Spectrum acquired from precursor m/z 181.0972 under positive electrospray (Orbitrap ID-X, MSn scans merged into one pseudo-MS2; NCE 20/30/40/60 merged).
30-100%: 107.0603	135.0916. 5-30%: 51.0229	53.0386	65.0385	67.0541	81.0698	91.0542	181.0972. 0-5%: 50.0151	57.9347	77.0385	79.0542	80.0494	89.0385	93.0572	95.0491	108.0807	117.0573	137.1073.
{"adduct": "[M+H]+", "formula": "C9H12N2O2", "smiles": "O=C(O)Cc1n[nH]c2c1CCCC2", "name": "2-(4,5,6,7-tetrahydro-1H-indazol-3-yl)acetic acid"}
